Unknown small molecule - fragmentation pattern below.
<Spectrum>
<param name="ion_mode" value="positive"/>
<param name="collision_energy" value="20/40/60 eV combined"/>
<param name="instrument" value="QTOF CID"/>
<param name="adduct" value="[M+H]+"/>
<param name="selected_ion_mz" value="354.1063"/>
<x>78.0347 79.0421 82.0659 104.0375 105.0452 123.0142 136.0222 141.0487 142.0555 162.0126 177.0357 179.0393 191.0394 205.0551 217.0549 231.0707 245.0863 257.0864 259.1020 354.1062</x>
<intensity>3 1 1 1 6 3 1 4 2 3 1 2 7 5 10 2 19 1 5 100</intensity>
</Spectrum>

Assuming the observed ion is [M+H]+, M is 354.1063 - 1.0073 = 353.0990 Da.
Elemental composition C14H19N5O2S2 (+2.9 ppm, RDBE 8), picked from 98 formulas within 10 ppm.
Fragment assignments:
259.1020 C13H15N4S+, loss of CH5NO2S
245.0863 C12H13N4S+, loss of C2H7NO2S
217.0549 C10H9N4S+, loss of C4H11NO2S
205.0551 C9H9N4S+, loss of C5H11NO2S
191.0394 C8H7N4S+, loss of C6H13NO2S
Suggested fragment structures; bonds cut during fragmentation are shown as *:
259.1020 *CC1CCCN(c2nnc(-c3ccccn3)s2)C1
245.0863 *C1CCCN(c2nnc(-c3ccccn3)s2)C1
The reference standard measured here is N-({1-[5-(pyridin-2-yl)-1,3,4-thiadiazol-2-yl]piperidin-3-yl}methyl)methanesulfonamide, C14H19N5O2S2, CS(=O)(=O)NCC1CCCN(c2nnc(-c3ccccn3)s2)C1.
